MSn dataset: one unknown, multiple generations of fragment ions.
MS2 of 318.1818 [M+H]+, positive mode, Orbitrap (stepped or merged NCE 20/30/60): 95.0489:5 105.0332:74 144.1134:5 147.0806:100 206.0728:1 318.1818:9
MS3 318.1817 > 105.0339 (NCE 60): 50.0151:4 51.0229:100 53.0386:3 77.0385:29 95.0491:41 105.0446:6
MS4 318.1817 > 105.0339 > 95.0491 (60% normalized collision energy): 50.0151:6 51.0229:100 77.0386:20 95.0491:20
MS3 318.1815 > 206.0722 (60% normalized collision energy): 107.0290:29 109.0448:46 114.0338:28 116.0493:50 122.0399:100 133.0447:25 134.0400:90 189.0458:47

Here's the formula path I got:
C17H24N3O3+ -(C10H19N3O2)-> C7H5O+
C17H24N3O3+ -(C4H16O3)-> C13H8N3+
- Give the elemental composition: C17H23N3O3
- Predicted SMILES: NC(=O)CN1CCN(C(=O)C2(c3ccccc3)CCCO2)CC1
